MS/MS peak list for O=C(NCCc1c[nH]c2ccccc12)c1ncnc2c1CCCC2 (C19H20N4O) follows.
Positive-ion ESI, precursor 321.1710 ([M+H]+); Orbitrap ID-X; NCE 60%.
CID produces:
strong (>30%): 144.0804
medium (5-30%): 117.0695 133.0756 134.0834 135.0913 143.0726 161.0706
weak (<5%): 130.0648
